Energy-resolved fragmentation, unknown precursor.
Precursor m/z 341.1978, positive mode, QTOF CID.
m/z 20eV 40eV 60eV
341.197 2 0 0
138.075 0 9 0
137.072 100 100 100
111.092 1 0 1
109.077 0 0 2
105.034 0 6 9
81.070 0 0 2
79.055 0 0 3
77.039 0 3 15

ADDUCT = [M+H]+
FRAGMENTS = 137.072 C7H9N2O+; 77.039 C6H5+
FORMULA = C19H24N4O2
SMILES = Cc1nn(C)c(C)c1C(=O)NC1CCN(C(=O)c2ccccc2)CC1
